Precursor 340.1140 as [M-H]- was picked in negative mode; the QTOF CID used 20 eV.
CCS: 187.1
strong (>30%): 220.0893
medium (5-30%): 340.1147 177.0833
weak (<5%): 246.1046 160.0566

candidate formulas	C15H17F6NO (-0.5 ppm), C15H20FN3O3S (+1.0 ppm), C17H24ClNO2S (-1.0 ppm), C9H21FN7O2PS (+4.0 ppm); 63 CHNOPSFCl formulas within 10 ppm
formula	C15H20FN3O3S
fragments	246.1046 C13H13FN3O-, 220.0893 C11H11FN3O-, 177.0833 C10H10FN2-
smiles	CC(CS(C)(=O)=O)NC(=O)NCCc1c[nH]c2ccc(F)cc12
